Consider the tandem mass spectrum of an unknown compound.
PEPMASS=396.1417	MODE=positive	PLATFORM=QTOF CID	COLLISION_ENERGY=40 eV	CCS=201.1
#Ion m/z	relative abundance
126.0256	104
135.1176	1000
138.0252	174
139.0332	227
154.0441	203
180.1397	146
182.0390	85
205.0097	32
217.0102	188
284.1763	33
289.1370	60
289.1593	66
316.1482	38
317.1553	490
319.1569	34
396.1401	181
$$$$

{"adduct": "[M+H]+", "formula": "C18H25N3O3S2", "name": "N-[5-(adamantane-1-carbonyl)-4H,5H,6H,7H-[1,3]thiazolo[5,4-c]pyridin-2-yl]methanesulfonamide", "smiles": "c12nc(NS(C)(=O)=O)sc1CN(C(=O)C13CC4CC(CC(C4)C1)C3)CC2"}
